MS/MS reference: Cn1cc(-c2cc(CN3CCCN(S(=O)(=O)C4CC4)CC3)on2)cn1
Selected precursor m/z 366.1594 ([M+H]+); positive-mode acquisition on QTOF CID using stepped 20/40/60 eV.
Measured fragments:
m/z	Intensity	annotation
82.0657	9	C5H8N+
97.0767	3	C5H9N2+
108.0565	3	C5H6N3+
111.0921	17	C6H11N2+
112.0997	27	C6H12N2+
134.0719	3	C7H8N3+
148.0434	2	C5H10NO2S+
162.0654	28	C8H8N3O+
174.0585	16	C7H12NO2S+
217.1009	100	C9H17N2O2S+
366.1597	68	C16H24N5O3S+
